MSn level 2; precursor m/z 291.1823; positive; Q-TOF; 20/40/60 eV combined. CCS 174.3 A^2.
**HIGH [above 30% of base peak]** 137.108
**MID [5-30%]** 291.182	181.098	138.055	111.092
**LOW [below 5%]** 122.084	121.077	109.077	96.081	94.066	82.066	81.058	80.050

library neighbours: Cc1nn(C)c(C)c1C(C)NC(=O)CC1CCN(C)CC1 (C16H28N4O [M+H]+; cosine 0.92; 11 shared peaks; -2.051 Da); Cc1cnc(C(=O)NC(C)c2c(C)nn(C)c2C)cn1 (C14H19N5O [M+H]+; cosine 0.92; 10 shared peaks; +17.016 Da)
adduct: [M+H]+
formula: C15H22N4O2
rdbe: 7
smiles: Cc1nn(C)c(C)c1C(C)NC(=O)c1ncoc1C(C)C
